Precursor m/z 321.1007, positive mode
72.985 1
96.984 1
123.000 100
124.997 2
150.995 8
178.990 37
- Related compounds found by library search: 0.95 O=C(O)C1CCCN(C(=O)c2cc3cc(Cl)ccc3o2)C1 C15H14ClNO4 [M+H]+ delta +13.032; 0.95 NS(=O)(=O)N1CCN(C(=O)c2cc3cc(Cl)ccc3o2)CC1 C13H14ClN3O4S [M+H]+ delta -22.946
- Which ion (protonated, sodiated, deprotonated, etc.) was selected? [M+H]+
- What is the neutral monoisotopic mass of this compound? 320.0928
- Which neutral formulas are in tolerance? C10H20F3N2O2PS (-0.3 ppm), C16H17ClN2O3 (+2.0 ppm), C11H17ClF4N2O2 (+6.1 ppm), C9H20O12 (-6.4 ppm), C9H13F5N4O3 (+8.3 ppm); 75 CHNOPSFCl formulas within 10 ppm
- Give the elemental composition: C16H17ClN2O3
- Fragment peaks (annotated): 178.990 C9H4ClO2+; 150.995 C8H4ClO+; 123.000 C7H4Cl+
- Loss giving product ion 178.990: C7H14N2O
- Structural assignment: c1(C(=O)N2CCC(NC(C)=O)CC2)c(Cl)oc2ccccc12
- Instrument: Bruker timsTOF Pro 2
- Energy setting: 60 eV
- Collision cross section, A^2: 171.2
